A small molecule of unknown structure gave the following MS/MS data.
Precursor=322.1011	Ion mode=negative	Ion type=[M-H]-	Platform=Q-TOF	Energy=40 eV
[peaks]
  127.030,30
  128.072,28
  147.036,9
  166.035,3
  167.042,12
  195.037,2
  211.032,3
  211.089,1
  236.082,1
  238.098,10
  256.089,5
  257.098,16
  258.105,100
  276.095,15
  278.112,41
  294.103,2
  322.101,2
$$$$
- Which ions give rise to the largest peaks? 278.112 C14H14F2N3O-, 276.095 C14H12F2N3O-, 258.105 C14H13FN3O-, 257.098 C14H12FN3O-, 238.098 C14H12N3O-, 167.042 C8H5F2N2-, 128.072 C6H10NO2-, 127.030 C8H3N2-
- Characteristic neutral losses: CO2 (carbon dioxide) to 278.112, CH2O2 (formic acid (or H2O + CO)) to 276.095
- Which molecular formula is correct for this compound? C15H15F2N3O3
- What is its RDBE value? 9
- What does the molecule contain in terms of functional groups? carboxylic acid, amide, benzene ring, piperidine, imidazole
- Can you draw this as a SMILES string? O=C(O)C1CCCCN1C(=O)c1ccc2[nH]c(C(F)F)nc2c1
